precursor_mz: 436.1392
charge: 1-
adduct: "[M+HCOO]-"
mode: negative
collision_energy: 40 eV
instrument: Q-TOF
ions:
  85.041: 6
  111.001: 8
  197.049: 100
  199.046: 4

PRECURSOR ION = C19H23ClN5O5-
FORMULA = C18H22ClN5O3
RDBE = 10
SMILES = n1cc(NC(=O)NCCNC(=O)c2ccc(Cl)cc2)cn1CC1CCCO1
